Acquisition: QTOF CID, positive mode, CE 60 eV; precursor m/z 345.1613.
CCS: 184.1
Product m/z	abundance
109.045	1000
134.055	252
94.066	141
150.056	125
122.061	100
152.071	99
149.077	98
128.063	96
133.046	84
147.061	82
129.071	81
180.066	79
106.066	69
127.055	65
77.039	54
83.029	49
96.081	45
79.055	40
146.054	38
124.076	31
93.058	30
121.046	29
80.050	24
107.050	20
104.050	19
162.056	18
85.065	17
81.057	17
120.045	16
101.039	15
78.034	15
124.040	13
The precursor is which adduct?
[M+H]+
Mass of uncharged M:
344.1536
Formula:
C19H21FN2O3
Key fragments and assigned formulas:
149.077 C10H10F+; 147.061 C10H8F+; 133.046 C9H6F+; 128.063 C10H8+; 109.045 C7H6F+
Any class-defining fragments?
109.045 = fluorobenzyl, 77.039 = phenyl
Give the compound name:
4-[2-(3-fluorophenyl)pyrrolidine-1-carbonyl]-2-(oxan-4-yl)-1,3-oxazole
Canonical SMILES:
O=C(c1coc(C2CCOCC2)n1)N1CCCC1c1cccc(F)c1
